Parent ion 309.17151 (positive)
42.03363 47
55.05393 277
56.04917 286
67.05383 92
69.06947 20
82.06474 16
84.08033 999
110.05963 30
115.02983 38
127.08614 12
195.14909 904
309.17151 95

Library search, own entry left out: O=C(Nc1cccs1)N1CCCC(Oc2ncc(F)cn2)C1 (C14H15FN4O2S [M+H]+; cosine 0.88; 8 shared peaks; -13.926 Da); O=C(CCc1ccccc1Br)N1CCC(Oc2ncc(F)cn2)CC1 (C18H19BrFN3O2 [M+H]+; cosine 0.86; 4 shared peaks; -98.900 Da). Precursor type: [M+H]+. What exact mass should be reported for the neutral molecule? 308.1649. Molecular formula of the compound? C15H21FN4O2. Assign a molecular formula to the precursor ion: C15H22FN4O2+. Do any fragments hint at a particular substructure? 84.08033 = tetrahydropyridinium (piperidine type). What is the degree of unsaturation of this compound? 7. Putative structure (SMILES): O=C(NC1CCCC1)N1CCC(Oc2ncc(F)cn2)CC1. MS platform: Orbitrap ID-X. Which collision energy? merged NCE 15/20/60.
